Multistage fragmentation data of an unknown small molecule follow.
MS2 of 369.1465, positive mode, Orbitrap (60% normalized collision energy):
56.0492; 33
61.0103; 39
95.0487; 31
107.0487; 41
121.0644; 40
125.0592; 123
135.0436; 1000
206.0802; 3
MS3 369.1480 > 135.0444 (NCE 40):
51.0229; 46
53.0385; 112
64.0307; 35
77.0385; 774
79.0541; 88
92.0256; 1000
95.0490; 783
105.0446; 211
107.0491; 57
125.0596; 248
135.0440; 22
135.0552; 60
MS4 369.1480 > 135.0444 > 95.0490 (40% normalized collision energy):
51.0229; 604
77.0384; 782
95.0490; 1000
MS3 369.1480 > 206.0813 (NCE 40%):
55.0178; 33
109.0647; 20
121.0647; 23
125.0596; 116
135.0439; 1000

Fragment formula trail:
C17H25N2O5S+ -(C9H18N2O3S)-> C8H7O2+ -(C2O)-> C6H7O+
C17H25N2O5S+ -(C6H13NO2S)-> C11H12NO3+
Which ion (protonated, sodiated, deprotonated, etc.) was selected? [M+H]+. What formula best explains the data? C17H24N2O5S. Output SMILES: COC(=O)C(CCSC)NC(=O)CCNC(=O)c1cccc(OC)c1.
